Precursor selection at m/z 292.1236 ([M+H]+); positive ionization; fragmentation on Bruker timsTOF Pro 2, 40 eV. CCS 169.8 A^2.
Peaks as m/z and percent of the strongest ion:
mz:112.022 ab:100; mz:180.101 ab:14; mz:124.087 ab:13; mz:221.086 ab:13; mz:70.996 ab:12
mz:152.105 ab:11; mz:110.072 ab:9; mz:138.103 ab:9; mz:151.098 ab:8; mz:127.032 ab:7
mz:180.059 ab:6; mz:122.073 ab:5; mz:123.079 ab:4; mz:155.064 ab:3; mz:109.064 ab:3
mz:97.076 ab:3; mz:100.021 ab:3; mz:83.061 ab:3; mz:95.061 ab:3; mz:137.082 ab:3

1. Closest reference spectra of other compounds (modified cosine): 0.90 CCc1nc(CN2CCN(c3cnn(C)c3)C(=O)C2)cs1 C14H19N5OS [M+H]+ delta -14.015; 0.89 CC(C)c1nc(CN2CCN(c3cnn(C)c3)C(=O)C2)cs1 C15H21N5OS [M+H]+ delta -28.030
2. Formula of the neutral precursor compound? C13H17N5OS
3. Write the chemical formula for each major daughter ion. 180.101 C8H12N4O+, 124.087 C6H10N3+, 112.022 C5H6NS+
4. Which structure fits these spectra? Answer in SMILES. C1CN(Cc2csc(C)n2)CC(=O)N1c1cnn(C)c1
5. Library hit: 4-[(2-methyl-1,3-thiazol-4-yl)methyl]-1-(1-methyl-1H-pyrazol-4-yl)piperazin-2-one
